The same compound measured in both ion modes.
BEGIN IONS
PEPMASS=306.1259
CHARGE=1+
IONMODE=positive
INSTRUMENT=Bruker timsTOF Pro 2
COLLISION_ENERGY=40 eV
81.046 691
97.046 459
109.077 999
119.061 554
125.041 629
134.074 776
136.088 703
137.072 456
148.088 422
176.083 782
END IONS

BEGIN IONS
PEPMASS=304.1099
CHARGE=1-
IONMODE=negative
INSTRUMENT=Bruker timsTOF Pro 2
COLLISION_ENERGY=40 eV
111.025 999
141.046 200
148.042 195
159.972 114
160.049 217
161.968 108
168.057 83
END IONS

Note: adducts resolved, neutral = 305.1186 from 306.1259 as [M+H]+; 305.1172 from 304.1099 as [M-H]-.
Formula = C15H16FN3O3
Fragments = from the [M-H]- precursor, 111.025 C6H4FO-
Smiles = O=C(COc1ccccc1F)NC1CCOC1c1ccn[nH]1
